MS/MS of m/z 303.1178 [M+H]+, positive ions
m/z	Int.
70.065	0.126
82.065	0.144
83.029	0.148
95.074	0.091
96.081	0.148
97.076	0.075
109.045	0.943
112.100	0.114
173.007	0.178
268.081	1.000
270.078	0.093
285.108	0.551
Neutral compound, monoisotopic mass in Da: 302.1100
Which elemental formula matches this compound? C13H19FN2O3S
Key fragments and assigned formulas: 285.108 C13H18FN2O2S+, 268.081 C13H15FNO2S+, 109.045 C7H6F+
Neutral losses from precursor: H2O (water) to 285.108
What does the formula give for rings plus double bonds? 5
Predicted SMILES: Cc1cc(F)ccc1S(=O)(=O)N1CCC(O)(CN)CC1
Name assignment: 4-(aminomethyl)-1-(4-fluoro-2-methylbenzenesulfonyl)piperidin-4-ol
Which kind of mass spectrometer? Bruker timsTOF Pro 2
CE: stepped 20/40/60 eV
CCS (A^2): 168.4
